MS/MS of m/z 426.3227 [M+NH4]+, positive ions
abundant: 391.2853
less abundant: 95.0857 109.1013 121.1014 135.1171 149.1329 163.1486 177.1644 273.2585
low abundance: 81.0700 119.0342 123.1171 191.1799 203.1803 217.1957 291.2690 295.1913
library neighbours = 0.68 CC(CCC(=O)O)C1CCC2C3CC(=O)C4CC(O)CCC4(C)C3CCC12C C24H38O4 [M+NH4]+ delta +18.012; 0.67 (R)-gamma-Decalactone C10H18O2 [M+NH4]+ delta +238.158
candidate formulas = C25H44S2 (+1.1 ppm), C24H40O5 (+3.2 ppm), C18H33FN10 (+3.7 ppm); 15 CHNOPSFCl formulas within 5 ppm
formula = C24H40O5
fragments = 391.2853 C24H39O4+; 273.2585 C20H33+; 163.1486 C12H19+; 149.1329 C11H17+; 95.0857 C7H11+
class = Prenol lipids / Diterpenoids
groups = carboxylic acid; ester; alcohol
smiles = C=C1CCC2C(C)(C)C(O)CCC2(C)C1CCC(C)CCOC(=O)CCC(=O)O
instrument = Orbitrap ID-X
collision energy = NCE 20%
